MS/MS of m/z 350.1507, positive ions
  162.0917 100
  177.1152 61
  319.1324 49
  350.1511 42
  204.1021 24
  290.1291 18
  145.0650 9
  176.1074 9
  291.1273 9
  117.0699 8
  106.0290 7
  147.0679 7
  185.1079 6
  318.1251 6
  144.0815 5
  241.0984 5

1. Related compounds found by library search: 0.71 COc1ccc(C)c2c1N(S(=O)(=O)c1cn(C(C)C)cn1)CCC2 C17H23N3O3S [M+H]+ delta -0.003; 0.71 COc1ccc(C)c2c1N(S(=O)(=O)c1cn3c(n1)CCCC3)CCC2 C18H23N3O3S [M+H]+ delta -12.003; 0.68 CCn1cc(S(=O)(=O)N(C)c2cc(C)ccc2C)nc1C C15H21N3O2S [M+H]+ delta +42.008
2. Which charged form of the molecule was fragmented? [M+H]+
3. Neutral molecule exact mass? 349.1426
4. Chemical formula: C20H19N3O3
5. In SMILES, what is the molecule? COc1ccc(C)c2c1N(C(=O)c1cc(-c3cccnc3)on1)CCC2
6. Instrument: Bruker timsTOF Pro 2
7. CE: stepped 20/40/60 eV
8. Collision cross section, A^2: 181.4
